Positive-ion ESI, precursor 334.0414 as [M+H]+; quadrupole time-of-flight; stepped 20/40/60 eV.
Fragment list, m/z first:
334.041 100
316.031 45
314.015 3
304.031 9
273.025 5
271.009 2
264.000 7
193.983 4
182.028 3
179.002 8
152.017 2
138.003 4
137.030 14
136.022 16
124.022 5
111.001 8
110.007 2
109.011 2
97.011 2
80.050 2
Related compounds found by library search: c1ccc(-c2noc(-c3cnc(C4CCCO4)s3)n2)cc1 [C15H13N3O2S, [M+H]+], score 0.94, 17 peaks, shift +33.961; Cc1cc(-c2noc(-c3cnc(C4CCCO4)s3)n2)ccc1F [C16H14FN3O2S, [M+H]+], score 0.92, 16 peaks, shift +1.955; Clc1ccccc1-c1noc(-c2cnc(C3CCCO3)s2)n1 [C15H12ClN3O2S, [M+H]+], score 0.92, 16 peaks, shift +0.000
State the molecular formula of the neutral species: C15H12ClN3O2S
Count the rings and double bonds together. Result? 11
Annotated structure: Clc1cccc(-c2noc(-c3cnc(C4CCCO4)s3)n2)c1
